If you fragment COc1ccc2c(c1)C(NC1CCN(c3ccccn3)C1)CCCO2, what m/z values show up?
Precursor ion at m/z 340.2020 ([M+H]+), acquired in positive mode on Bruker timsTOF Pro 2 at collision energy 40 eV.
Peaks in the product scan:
107.0511 (9), 121.0653 (79), 147.0925 (15), 149.0606 (60), 149.0967 (29), 162.0683 (11), 164.1190 (14), 177.0918 (100)
Collision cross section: 177.7
